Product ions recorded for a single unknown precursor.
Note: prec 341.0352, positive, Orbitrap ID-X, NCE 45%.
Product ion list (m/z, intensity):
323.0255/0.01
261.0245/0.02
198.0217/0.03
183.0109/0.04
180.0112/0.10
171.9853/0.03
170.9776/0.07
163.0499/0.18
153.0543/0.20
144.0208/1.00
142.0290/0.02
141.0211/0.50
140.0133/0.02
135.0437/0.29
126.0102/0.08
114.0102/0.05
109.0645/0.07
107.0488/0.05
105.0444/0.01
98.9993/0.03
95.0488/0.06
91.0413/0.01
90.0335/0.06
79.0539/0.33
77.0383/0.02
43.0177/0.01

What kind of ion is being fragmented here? [M+H]+
Calculated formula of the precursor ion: C14H14ClN2O4S+
Neutral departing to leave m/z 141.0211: C8H8O4S
Provide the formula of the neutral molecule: C14H13ClN2O4S
Detected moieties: carboxylic acid, sulfonamide, benzene ring, pyridine, aryl chloride
In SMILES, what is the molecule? n1ccc(Cl)cc1CNS(=O)(=O)c1ccc(C(=O)O)c(C)c1
Compound: 4-{[(4-chloropyridin-2-yl)methyl]sulfamoyl}-2-methylbenzoic acid
